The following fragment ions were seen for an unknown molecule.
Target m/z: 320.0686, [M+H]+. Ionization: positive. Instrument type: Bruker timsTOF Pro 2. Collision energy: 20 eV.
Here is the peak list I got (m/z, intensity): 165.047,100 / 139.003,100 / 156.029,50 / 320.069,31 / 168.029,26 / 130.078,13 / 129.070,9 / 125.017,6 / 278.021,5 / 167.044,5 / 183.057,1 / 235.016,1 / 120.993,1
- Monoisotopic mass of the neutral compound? 319.0611
- Annotation, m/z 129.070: C10H9+
- Write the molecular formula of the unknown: C16H14ClNO4
- Which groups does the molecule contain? carboxylic acid, amide, benzene ring, furan, aryl chloride
- What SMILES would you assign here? O=C(O)c1coc(C(=O)NCC2(c3ccccc3Cl)CC2)c1
